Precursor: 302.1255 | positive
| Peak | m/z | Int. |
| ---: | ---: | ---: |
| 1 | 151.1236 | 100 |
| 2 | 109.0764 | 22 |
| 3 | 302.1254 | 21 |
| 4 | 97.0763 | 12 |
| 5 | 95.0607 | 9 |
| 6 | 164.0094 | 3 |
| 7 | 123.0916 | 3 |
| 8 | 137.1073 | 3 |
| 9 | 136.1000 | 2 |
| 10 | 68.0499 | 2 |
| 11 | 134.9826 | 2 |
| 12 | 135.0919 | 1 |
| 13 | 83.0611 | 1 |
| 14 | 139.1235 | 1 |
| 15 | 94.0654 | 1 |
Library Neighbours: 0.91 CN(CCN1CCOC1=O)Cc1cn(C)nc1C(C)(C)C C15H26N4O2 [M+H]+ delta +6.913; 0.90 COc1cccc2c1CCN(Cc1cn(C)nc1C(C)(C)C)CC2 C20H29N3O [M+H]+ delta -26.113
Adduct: [M+H]+
Neutral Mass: 301.1173
Formula: C12H17F2N5S
Fragments: 164.0094 C4H4F2N3S+; 151.1236 C9H15N2+; 123.0916 C7H11N2+; 97.0763 C5H9N2+; 95.0607 C5H7N2+
Groups: pyrazole
Name: N-[(3-tert-butyl-1-methyl-1H-pyrazol-4-yl)methyl]-5-(difluoromethyl)-1,3,4-thiadiazol-2-amine
Smiles: Cn1cc(CNc2nnc(C(F)F)s2)c(C(C)(C)C)n1
Instrument: Bruker timsTOF Pro 2
Collision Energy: stepped 20/40/60 eV
Ccs: 172.2
